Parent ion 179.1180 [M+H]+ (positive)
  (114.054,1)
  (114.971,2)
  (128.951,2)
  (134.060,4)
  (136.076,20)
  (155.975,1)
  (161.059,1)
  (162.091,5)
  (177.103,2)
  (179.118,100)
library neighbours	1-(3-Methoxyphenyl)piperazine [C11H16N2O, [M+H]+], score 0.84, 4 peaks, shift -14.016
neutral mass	178.1106
formula	C10H14N2O
fragments	162.091 C10H12NO+; 136.076 C8H10NO+; 134.060 C8H8NO+
smiles	Oc1ccc(N2CCNCC2)cc1
name	1-(4-Hydroxyphenyl)piperazine
instrument	Orbitrap ID-X
collision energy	NCE 20%
